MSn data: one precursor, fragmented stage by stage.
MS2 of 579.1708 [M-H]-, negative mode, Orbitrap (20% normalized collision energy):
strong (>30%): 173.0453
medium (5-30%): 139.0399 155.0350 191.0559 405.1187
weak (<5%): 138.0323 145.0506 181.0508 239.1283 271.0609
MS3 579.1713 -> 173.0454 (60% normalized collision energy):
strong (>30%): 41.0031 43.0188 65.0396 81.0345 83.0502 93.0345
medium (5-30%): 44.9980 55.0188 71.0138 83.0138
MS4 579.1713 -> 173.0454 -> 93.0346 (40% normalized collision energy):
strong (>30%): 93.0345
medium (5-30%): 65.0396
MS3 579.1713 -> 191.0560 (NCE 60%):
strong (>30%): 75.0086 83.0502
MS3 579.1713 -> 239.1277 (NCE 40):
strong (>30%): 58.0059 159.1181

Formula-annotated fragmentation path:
C27H31O14- -(C20H22O9)-> C7H9O5- -(CH4O4)-> C6H5O-
C27H31O14- -(C20H20O8)-> C7H11O6-
C27H31O14- -(C14H12O10)-> C13H19O4-
Q: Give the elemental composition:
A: C27H32O14
Q: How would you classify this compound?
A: Carbohydrates and carbohydrate conjugates
Q: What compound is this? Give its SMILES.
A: O=C(OCC1OC(Oc2ccc(O)cc2COC(=O)C2(O)C(O)CCC(O)C2O)C(O)C(O)C1O)c1ccccc1
